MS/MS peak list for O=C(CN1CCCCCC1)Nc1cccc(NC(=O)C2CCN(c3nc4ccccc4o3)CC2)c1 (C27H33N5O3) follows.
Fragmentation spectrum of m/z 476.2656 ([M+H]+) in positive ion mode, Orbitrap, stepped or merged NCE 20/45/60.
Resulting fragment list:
Tall [> 30 %]: 58.0648, 112.1116
Medium [5–30 %]: 147.0549, 476.2651
Short [≤ 5 %]: 55.0540, 201.1018, 229.0969
